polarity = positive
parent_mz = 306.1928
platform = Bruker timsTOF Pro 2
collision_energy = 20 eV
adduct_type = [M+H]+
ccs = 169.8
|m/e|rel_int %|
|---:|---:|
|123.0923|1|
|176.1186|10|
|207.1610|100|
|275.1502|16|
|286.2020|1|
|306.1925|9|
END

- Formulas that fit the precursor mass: C15H23N5O2 (+1.1 ppm), C15H31NOS2 (+2.7 ppm), C10H24ClN9 (+3.9 ppm), C12H27N5O2S (-9.9 ppm), C15H28FNO2S (+10.0 ppm); 11 CHNOPSFCl formulas within 10 ppm
- Top-ranked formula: C15H23N5O2
- So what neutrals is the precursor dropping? CH5N (methylamine) to 275.1502
- Compound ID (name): N,N'-dimethyl-N'-[1-(6-methylpyridazin-3-yl)piperidin-3-yl]propanediamide
- Inferred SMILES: CNC(=O)CC(=O)N(C)C1CCCN(c2ccc(C)nn2)C1
